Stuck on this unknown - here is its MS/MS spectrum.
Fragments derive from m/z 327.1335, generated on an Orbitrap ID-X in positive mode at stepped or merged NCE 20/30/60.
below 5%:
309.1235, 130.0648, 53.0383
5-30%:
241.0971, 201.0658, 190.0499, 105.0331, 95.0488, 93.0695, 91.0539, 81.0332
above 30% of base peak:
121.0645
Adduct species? [M+H]+
Candidate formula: C18H18N2O4
Q: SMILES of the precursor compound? o1nc(C(=O)NCC(C)(O)Cc2ccco2)cc1-c1ccccc1
